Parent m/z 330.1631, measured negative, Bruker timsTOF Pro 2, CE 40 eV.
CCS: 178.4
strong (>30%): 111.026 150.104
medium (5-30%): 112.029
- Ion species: [M-H]-
- Neutral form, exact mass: 331.1696
- Formula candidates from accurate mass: C15H23F2N3O3 (-1.1 ppm), C18H22FN3O2 (+2.3 ppm), C12H27ClFN3O4 (+9.0 ppm), C23H22FN (-9.8 ppm), C17H30ClNOS (-9.9 ppm); 38 CHNOPSFCl formulas within 10 ppm
- Based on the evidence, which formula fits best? C18H22FN3O2
- Fragment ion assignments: 150.104 C8H12N3-, 111.026 C6H4FO-
- Structure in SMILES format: O=C(CCCOc1cccc(F)c1)N1CCCC(c2ccn[nH]2)C1
- Identity: 4-(3-fluorophenoxy)-1-[3-(1H-pyrazol-5-yl)piperidin-1-yl]butan-1-one
